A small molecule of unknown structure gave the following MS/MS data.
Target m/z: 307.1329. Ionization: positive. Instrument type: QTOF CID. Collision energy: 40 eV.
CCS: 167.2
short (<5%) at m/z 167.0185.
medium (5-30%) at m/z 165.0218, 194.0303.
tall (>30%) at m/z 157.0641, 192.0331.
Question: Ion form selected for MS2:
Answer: [M+H]+
Question: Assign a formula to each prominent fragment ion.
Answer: 192.0331 C9H7ClN3+
Question: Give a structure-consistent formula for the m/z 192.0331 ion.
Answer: C9H7ClN3+
Question: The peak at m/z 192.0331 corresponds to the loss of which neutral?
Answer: C6H13NO
Question: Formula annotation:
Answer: C15H19ClN4O
Question: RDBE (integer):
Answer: 8
Question: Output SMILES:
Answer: CC1COCCN(Cc2ccc(Cl)cc2-n2cncn2)C1
Question: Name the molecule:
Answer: 4-{[4-chloro-2-(1H-1,2,4-triazol-1-yl)phenyl]methyl}-6-methyl-1,4-oxazepane
